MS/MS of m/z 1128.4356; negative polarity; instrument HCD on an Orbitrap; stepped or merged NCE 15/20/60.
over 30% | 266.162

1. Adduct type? [M+HCOO]-
2. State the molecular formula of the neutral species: C46H65N15O12S2
3. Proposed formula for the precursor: C47H66N15O14S2-
4. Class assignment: Amino acids, peptides, and analogues
5. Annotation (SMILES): NC(=O)CCC1NC(=O)C(Cc2ccccc2)NC(=O)C(Cc2ccc(O)cc2)NC(=O)C(N)CSSCC(C(=O)N2CCCC2C(=O)NC(CCCN=C(N)N)C(=O)NCC(N)=O)NC(=O)C(CC(N)=O)NC1=O
6. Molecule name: Argipressin
